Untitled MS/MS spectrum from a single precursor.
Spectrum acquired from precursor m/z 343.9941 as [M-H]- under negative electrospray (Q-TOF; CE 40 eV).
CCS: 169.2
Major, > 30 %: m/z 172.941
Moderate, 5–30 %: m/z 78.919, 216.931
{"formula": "C13H13BrFNO4", "smiles": "c1(F)cc(C(=O)N2CCOC(CC(=O)O)C2)ccc1Br", "name": "2-[4-(4-bromo-3-fluorobenzoyl)morpholin-2-yl]acetic acid"}
